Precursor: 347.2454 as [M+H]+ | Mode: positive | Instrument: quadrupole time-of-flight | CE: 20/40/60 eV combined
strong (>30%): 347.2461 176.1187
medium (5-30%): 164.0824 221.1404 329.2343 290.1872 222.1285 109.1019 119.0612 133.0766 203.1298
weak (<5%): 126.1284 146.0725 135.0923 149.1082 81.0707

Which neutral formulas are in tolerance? C19H30N4O2 (+3.6 ppm), C16H31F5N2 (-7.6 ppm), C12H27FN10O (+8.1 ppm); 15 CHNOPSFCl formulas within 10 ppm. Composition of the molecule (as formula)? C19H30N4O2. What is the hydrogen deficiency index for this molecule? 7. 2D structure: CN1CCN(c2cccc(C(=O)NC(CCO)C3CCCC3)n2)CC1.
